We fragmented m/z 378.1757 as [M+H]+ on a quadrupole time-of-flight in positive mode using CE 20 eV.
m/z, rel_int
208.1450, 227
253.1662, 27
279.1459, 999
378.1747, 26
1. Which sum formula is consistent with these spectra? C15H22F3N5O3
2. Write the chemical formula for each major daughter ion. 279.1459 C13H19N4O3+
3. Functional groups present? amide, imide, tertiary amine, urea, piperazine, trifluoromethyl
4. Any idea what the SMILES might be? Cc1cc(CN2CCN(C(C)C(=O)NC(=O)NCC(F)(F)F)CC2)no1
